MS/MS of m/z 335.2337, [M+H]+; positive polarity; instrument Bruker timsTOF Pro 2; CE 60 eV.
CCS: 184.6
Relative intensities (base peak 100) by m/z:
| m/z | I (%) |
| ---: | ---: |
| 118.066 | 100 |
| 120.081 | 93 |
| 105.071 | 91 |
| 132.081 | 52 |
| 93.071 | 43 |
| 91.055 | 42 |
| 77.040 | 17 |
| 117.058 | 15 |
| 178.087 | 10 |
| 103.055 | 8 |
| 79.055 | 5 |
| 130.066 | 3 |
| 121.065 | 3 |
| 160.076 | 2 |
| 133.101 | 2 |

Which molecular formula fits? C19H30N2O3. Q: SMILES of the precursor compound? CC(C)OCC(=O)NCc1ccccc1CN1CC(C)OC(C)C1.
